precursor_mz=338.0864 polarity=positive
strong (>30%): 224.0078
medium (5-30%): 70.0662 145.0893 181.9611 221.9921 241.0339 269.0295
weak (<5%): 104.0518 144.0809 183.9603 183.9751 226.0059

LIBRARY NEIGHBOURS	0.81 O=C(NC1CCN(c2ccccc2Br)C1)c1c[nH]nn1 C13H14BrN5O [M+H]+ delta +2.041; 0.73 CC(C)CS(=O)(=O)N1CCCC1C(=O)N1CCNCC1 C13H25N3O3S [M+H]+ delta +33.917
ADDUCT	[M+H]+
FORMULA	C15H20BrN3O
FRAGMENTS	241.0339 C10H14BrN2+; 224.0078 C10H11BrN+; 70.0662 C4H8N+
GROUPS	amide, secondary amine, aniline nitrogen, benzene ring, pyrrolidine, aryl bromide
NAME	N-[1-(2-bromophenyl)pyrrolidin-3-yl]pyrrolidine-2-carboxamide
SMILES	O=C(NC1CCN(c2ccccc2Br)C1)C1CCCN1
INSTRUMENT	Bruker timsTOF Pro 2
COLLISION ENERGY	40 eV
CCS	173.1
